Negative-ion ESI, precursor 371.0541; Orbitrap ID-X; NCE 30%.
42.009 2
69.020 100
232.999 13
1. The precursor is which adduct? [M-H]-
2. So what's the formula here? C13H11F3N6O2S
3. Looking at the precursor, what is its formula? C13H10F3N6O2S-
4. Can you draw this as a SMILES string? O=C(CCCn1cnnn1)Nc1nc2ccc(OC(F)(F)F)cc2s1
